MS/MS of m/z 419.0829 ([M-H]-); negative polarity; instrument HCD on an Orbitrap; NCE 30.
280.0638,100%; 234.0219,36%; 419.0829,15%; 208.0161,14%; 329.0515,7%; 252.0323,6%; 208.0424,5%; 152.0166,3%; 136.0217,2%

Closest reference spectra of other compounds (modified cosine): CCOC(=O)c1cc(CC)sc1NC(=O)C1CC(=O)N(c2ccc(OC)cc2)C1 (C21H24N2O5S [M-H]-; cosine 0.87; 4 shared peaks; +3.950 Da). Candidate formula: C20H21ClN2O4S. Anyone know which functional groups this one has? ester; amide; lactam; benzene ring; thiophene; aryl chloride. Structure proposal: CCOC(=O)c1c(NC(=O)C2CC(=O)N(c3ccc(Cl)cc3)C2)sc(C)c1C.
